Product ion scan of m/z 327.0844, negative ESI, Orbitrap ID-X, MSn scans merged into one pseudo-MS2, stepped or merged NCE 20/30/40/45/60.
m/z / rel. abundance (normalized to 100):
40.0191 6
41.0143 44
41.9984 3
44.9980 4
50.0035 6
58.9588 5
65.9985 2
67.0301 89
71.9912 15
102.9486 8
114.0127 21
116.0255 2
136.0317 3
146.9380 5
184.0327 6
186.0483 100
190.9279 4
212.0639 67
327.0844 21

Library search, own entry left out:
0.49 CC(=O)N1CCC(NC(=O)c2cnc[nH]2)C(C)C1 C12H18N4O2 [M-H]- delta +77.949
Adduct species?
[M-H]-
Candidate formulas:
C12H14F2N6OS (-0.3 ppm), C14H20N2O3S2 (+0.4 ppm), C17H16F4S (+2.4 ppm), C9H21ClN6OS2 (+3.0 ppm); 37 CHNOPSFCl formulas within 5 ppm
Best-fit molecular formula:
C12H14F2N6OS
Fragment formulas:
212.0639 C9H8F2N3O-, 186.0483 C7H6F2N3O-, 67.0301 C3H3N2-
List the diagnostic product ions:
41.9984 = cyanate
Q: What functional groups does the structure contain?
piperazine, pyrimidine
Suggested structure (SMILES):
Cc1nsc(N2CCN(c3nc(C(F)F)cc(=O)[nH]3)CC2)n1
